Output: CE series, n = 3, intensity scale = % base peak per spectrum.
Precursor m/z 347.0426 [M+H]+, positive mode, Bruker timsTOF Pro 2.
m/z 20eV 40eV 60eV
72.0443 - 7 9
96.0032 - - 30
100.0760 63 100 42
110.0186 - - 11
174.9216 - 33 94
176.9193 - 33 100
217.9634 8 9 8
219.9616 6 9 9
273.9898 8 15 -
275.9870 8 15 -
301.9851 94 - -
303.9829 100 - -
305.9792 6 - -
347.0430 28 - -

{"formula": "C13H19BrN2O2S", "smiles": "c1(C(C(=O)N2CCCOCC2)N(C)C)cc(Br)cs1"}
